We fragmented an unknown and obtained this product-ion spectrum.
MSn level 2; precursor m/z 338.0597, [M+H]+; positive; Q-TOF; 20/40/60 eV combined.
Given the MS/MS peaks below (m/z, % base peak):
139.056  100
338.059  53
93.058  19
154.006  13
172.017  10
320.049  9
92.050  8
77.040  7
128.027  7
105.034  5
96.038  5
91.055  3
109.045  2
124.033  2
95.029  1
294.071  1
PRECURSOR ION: C16H14ClFNO4+
FRAGMENTS: 320.049 C16H12ClFNO3+, 139.056 C8H8FO+, 128.027 C6H7ClN+, 93.058 C6H7N+, 92.050 C6H6N+
FORMULA: C16H13ClFNO4
GROUPS: carboxylic acid, amide, methoxy, benzene ring, aryl fluoride, aryl chloride
SMILES: COc1ccc(CC(=O)Nc2ccc(C(=O)O)c(Cl)c2)cc1F
NAME: 2-chloro-4-[2-(3-fluoro-4-methoxyphenyl)acetamido]benzoic acid
